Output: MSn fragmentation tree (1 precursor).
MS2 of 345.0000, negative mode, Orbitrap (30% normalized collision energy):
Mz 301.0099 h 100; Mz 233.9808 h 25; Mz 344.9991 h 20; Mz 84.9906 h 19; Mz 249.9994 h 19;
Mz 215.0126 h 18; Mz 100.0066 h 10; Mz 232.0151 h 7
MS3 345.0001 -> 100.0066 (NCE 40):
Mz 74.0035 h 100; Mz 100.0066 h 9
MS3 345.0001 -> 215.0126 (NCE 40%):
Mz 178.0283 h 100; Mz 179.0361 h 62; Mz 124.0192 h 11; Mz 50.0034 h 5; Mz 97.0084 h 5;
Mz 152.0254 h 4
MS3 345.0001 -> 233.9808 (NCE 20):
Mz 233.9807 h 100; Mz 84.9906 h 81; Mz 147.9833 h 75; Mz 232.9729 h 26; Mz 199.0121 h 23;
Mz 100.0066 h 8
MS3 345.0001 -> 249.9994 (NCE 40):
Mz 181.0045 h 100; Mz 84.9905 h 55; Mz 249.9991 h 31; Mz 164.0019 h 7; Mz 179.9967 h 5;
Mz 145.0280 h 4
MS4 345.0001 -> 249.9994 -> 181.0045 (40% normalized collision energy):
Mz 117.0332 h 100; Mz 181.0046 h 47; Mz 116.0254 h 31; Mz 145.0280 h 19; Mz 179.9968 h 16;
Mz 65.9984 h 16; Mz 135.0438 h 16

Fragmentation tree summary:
C12H5ClF3N4O3- -(C2HF3O3)-> C10H4ClN4-
C12H5ClF3N4O3- -(C4H3N2O2)-> C8H2ClF3N2O-
{"adduct": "[M-H]-", "formula": "C12H6ClF3N4O3", "class": "Organoheterocyclic compounds / Benzimidazoles", "smiles": "O=C(O)c1cnn(-c2nc3cc(OC(F)(F)F)c(Cl)cc3[nH]2)c1"}
